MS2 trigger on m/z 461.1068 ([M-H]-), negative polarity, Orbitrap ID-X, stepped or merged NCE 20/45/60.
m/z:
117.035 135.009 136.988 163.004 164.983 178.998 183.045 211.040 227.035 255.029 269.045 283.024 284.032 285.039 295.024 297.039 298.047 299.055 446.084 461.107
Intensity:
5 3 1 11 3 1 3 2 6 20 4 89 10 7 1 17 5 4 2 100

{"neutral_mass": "462.1162", "fragments": "297.039 C16H9O6-; 285.039 C15H9O6-; 284.032 C15H8O6-; 283.024 C15H7O6-; 255.029 C14H7O5-", "formula": "C22H22O11", "rdbe": "12", "np_class": "Shikimates and Phenylpropanoids > Flavonoids > Flavones", "smiles": "COc1c(OC2OC(CO)C(O)C(O)C2O)cc2oc(-c3ccc(O)cc3)cc(=O)c2c1O", "name": "Homoplantaginin", "reported_from": "Salvia rosmarinus, Scutellaria albida and others"}
